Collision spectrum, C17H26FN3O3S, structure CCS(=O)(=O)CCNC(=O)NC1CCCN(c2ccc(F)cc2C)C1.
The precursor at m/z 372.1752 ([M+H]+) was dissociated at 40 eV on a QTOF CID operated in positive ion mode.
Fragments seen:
{"peakList": [[192.1188,1000,"C12H15FN+"],[235.1246,167,"C13H16FN2O+"],[164.0875,96,"C10H11FN+"],[138.0587,80,"C4H12NO2S+"],[177.0950,66],[136.0561,56,"C8H7FN+"],[190.1034,36,"C12H13FN+"],[138.0719,25,"C8H9FN+"]]}
CCS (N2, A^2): 184.2
